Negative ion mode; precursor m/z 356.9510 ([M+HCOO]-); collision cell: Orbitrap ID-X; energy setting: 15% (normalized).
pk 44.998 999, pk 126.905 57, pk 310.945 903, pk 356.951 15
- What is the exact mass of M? 311.9526
- Molecular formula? C8H10ClIN2O
- Which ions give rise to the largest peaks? 310.945 C8H9ClIN2O-, 126.905 I-
- What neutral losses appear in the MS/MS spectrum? CH2O2 (formic acid from the adduct) to 310.945
- Diagnostic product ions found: 126.905 = iodide
- Output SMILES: CC(CO)Nc1cc(I)c(Cl)cn1
